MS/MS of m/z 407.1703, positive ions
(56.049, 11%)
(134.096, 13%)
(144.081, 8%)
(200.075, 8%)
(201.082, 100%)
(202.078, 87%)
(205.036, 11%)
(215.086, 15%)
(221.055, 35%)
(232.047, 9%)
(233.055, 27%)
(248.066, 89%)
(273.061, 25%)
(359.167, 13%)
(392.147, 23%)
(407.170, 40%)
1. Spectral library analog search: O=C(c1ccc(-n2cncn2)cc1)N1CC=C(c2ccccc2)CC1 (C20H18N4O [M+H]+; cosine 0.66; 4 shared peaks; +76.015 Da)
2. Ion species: [M+H]+
3. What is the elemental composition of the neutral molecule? C23H23FN4S
4. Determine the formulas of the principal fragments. 392.147 C22H21FN4S+; 273.061 C13H10FN4S+; 134.096 C9H12N+
5. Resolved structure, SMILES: c1(-n2cnc(C)c2)ccc(-c2csc(Nc3cc(CC)c(C)cc3C)n2)cc1F
6. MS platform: Orbitrap ID-X
7. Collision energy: 60% (normalized)
